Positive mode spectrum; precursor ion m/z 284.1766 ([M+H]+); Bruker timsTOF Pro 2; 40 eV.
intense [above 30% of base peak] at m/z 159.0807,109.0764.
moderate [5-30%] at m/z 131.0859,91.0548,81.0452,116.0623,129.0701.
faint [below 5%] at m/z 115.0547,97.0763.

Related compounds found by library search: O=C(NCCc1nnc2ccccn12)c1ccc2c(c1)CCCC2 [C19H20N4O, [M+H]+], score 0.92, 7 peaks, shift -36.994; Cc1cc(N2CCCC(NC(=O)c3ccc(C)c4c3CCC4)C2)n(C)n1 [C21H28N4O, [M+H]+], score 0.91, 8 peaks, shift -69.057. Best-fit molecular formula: C17H21N3O. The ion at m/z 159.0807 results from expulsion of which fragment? C6H11N3. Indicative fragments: 91.0548 = benzyl/tropylium. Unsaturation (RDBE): 9. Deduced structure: CCn1ccnc1CNC(=O)c1ccc2c(c1)CCCC2.
